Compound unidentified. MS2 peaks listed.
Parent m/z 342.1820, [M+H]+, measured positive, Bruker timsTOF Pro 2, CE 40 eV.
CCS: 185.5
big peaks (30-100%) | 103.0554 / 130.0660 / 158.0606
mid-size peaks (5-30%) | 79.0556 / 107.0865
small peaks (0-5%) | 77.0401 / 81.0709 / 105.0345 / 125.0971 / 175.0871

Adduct [M+H]+ -> M = 342.1820 - 1.0073 = 341.1747 Da
10 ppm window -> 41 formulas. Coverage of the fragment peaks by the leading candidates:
C12H23N9OS +0.3 ppm, 100%
C19H23N3O3 +2.3 ppm, 100%
C13H24N7O2P +5.3 ppm, 100%
Parsimony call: C19H23N3O3 (+2.3 ppm, RDBE 10) beats C12H23N9OS, which covers the fragments equally but needs more heteroatom kinds.
Sub-formulas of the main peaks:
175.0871 C10H11N2O+, loss of C9H13NO2
158.0606 C10H8NO+, loss of C9H16N2O2
130.0660 C9H8N+, loss of C10H16N2O3
107.0865 C8H11+, loss of C11H13N3O3
105.0345 C7H5O+, loss of C12H19N3O2
103.0554 C8H7+, loss of C11H17N3O3
79.0556 C6H7+, loss of C13H17N3O3
Suggested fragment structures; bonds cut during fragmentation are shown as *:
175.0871 *NCc1coc(-c2ccccc2)n1
158.0606 *Cc1coc(-c2ccccc2)n1
107.0865 *CC1C2CCC(C2)C1*
79.0556 *c1ccccc1
Conclusion: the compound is O=C(NCc1coc(-c2ccccc2)n1)NC1C2CCC(C2)C1CO, formula C19H23N3O3.
